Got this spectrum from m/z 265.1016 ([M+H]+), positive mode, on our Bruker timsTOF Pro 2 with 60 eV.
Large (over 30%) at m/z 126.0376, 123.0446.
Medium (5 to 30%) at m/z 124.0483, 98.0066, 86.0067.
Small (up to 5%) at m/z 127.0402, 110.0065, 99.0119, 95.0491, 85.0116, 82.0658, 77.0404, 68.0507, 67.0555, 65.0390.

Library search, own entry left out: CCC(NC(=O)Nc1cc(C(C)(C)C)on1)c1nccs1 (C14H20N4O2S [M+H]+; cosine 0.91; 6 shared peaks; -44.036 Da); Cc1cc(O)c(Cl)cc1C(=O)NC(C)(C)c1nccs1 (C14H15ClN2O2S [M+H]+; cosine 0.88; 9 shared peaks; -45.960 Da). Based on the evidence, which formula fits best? C13H16N2O2S. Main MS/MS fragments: 126.0376 C6H8NS+; 123.0446 C7H7O2+; 110.0065 C5H4NS+; 86.0067 C3H4NS+; 67.0555 C5H7+. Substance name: 2,4-dimethyl-N-[2-(1,3-thiazol-2-yl)propan-2-yl]furan-3-carboxamide. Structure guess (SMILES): Cc1coc(C)c1C(=O)NC(C)(C)c1nccs1.
